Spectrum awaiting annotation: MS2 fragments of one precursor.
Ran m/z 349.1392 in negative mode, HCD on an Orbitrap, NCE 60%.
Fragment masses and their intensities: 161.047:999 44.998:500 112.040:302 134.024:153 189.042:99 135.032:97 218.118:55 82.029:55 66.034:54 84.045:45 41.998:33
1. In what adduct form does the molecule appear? [M+HCOO]-
2. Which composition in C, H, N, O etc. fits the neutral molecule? C16H20N2O4
3. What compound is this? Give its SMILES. CCCCOc1ccc(NC(=O)N2CC3CC2C(=O)O3)cc1
